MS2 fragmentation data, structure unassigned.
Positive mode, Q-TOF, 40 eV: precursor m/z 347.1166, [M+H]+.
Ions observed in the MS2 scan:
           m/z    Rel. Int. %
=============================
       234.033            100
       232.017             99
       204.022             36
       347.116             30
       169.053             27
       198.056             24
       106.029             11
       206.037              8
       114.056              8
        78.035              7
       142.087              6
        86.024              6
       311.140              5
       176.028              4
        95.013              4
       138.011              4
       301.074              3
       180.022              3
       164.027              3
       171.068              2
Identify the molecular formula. C18H19ClN2O3. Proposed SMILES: CCOC1CCN(C(=O)c2ccc(Oc3ccccc3Cl)nc2)C1.
